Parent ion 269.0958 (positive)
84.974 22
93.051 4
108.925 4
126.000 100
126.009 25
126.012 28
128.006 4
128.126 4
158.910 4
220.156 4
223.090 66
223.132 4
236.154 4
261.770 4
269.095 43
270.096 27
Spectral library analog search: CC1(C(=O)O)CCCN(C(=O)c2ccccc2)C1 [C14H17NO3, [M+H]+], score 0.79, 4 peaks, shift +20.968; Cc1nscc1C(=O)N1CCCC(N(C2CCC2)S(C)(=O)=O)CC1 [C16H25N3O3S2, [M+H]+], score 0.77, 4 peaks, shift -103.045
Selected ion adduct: [M+H]+
Candidate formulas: C12H16N2O3S (+1.3 ppm), C10H18F2N2S2 (+2.2 ppm), C11H19Cl2FN2 (-9.0 ppm), C12H13FN2O4 (+9.7 ppm); 29 CHNOPSFCl formulas within 10 ppm
Formula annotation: C12H16N2O3S
Ion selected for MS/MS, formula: C12H17N2O3S+
Q: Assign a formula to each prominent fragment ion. 223.090 C11H15N2OS+, 128.006 C4H4N2OS+, 126.000 C5H4NOS+
Structure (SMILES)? C1CN(C(=O)c2csnc2C)CCC1(C)C(=O)O
MS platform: Bruker timsTOF Pro 2
CE: 20/40/60 eV combined
CCS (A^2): 225.6
